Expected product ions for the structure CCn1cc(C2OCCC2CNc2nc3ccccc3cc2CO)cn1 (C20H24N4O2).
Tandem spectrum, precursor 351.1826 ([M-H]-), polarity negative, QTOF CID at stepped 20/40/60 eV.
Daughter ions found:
strong (>30%): 143.0618 [C9H7N2-] 321.1723 [C19H21N4O-] 351.1829 [C20H23N4O2-]
medium (5-30%): 135.0928 [C8H11N2-] 349.1674
weak (<5%): 165.1037 [C9H13N2O-]
